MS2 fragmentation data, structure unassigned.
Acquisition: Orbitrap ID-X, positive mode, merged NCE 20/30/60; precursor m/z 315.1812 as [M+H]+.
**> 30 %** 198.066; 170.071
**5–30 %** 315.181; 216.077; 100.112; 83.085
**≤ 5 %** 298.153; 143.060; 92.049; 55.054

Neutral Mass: 314.1743
Precursor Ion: C17H23N4O2+
Fragments: 198.066 C11H8N3O+, 170.071 C10H8N3+, 100.112 C6H14N+, 83.085 C6H11+, 55.054 C4H7+
Formula: C17H22N4O2
Rdbe: 9
Groups: amide, alcohol, aniline nitrogen, benzene ring, pyrimidine
Smiles: CCC(C)C(CO)NC(=O)c1cccc(Nc2ncccn2)c1
